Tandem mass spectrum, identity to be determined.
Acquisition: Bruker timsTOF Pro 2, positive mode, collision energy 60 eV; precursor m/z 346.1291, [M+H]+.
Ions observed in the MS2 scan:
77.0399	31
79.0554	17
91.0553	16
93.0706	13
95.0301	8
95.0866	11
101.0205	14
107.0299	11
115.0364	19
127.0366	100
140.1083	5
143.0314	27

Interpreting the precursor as [M+H]+ gives M = 346.1291 - 1.0073, i.e. 345.1218 Da.
Accurate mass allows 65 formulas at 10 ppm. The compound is C16H21F2NO3S (+2.3 ppm, 6 rings plus double bonds).
With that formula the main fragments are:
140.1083 C8H14NO+, loss of C8H8F2O2S
127.0366 C7H5F2+, loss of C9H17NO3S
115.0364 C6H5F2+, loss of C10H17NO3S
95.0866 C7H11+, loss of C9H11F2NO3S
These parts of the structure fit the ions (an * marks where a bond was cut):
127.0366 *c1cc(C)c(F)cc1F
115.0364 *c1cc(*)c(F)cc1F
Pretty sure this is Cc1cc(S(=O)(=O)NCC2CCOC3(CCC3)C2)c(F)cc1F - formula checks out as C16H21F2NO3S.
